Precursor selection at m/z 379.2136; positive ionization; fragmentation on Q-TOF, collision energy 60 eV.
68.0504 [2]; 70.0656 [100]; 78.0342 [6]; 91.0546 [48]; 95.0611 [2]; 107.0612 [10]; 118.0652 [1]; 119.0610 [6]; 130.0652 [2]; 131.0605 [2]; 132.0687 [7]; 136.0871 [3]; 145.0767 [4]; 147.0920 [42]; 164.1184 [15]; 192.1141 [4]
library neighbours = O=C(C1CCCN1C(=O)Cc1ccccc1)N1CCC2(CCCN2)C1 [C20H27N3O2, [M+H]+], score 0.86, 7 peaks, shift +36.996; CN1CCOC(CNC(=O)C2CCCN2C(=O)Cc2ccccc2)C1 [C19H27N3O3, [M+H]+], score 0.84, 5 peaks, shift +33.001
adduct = [M+H]+
neutral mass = 378.2056
formula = C22H26N4O2
precursor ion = C22H27N4O2+
groups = amide; benzene ring; pyridine; pyrrolidine
smiles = N1(C(=O)Cc2ccccc2)CCCC1C(=O)NC1CCN(c2ccccn2)C1
